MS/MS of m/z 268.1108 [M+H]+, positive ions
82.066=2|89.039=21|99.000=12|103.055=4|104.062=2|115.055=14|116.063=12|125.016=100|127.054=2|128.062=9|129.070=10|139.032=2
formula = C14H18ClNO2
fragments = 129.070 C10H9+, 125.016 C7H6Cl+, 116.063 C9H8+, 115.055 C9H7+, 89.039 C7H5+
groups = carboxylic acid, tertiary amine, benzene ring, pyrrolidine, aryl chloride
smiles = O=C(O)CCN1CCCC1Cc1ccccc1Cl
instrument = Bruker timsTOF Pro 2
collision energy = 60 eV
